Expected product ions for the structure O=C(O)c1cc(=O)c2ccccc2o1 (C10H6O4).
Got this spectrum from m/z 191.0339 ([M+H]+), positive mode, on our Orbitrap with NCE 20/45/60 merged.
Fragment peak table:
191.034 100
95.049 40
91.054 12
147.044 12
77.038 9
51.023 6
121.028 4
65.038 3
68.997 3
53.038 2
